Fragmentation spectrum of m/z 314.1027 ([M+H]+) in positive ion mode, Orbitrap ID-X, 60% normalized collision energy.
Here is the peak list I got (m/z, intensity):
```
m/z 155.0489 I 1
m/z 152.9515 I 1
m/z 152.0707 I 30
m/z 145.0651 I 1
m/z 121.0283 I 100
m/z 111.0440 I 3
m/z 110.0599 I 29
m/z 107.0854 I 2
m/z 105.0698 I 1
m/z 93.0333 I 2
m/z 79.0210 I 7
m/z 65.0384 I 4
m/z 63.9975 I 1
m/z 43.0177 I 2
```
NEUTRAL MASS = 313.0950
FRAGMENTS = 152.0707 C8H10NO2+; 121.0283 C7H5O2+; 110.0599 C6H8NO+; 65.0384 C5H5+
FORMULA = C17H15NO5
RDBE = 11
SMILES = CC(=O)Nc1ccc(OC(=O)c2ccccc2OC(C)=O)cc1
NAME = Benorilate
